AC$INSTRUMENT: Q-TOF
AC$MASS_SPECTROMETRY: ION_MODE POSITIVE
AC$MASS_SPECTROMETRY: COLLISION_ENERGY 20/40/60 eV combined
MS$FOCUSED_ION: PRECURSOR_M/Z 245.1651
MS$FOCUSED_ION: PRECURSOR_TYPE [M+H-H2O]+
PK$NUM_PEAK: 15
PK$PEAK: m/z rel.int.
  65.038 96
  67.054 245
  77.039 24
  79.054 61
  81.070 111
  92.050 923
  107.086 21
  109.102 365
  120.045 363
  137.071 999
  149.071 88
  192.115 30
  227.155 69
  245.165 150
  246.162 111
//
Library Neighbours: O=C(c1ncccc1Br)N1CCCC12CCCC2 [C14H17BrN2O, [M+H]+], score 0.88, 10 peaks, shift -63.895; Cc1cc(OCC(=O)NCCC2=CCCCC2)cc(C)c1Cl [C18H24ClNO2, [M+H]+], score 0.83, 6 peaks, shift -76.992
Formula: C15H22N2O2
Smiles: Cc1cccc(C(=O)NCC2(O)CCCCCC2)n1
